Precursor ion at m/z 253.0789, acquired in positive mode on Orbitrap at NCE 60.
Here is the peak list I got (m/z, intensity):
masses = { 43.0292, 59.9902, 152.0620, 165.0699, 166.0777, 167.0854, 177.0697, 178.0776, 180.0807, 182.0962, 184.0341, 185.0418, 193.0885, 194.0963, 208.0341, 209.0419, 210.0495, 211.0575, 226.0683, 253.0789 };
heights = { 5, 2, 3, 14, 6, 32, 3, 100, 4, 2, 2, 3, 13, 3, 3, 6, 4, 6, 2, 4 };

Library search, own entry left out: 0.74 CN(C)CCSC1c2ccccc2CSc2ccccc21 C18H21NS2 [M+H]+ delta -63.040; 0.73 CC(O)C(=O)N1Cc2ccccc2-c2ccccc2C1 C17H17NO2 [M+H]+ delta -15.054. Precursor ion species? [M+H]+. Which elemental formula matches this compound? C15H12N2S. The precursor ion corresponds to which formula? C15H13N2S+. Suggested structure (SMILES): Nc1nc(-c2ccc(-c3ccccc3)cc2)cs1.
